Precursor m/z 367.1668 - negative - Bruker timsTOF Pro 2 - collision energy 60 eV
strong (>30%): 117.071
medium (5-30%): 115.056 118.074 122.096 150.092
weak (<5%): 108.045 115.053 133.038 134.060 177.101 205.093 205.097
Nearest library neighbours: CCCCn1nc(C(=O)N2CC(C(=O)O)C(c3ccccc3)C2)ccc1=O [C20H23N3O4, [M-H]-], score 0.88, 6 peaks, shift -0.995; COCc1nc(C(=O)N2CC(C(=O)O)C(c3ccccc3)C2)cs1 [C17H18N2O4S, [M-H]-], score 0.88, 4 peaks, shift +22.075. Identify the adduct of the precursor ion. [M-H]-. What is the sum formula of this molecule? C21H24N2O4. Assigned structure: CC(C)Cc1cc(C(=O)N2CC(C(=O)O)C(c3ccccc3)C2)cc(O)n1.
